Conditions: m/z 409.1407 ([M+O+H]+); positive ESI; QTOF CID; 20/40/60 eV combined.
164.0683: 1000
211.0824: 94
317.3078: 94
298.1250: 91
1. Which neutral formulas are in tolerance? C17H23F3N2O3S (+0.9 ppm), C12H21FN8O4S (-1.4 ppm), C9H20ClF3N10O2 (-6.7 ppm); 150 CHNOPSFCl formulas within 10 ppm
2. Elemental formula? C17H23F3N2O3S
3. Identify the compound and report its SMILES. CC1(C)Cc2cccc(S(=O)(=O)NCC3CCN(CC(F)(F)F)C3)c2O1
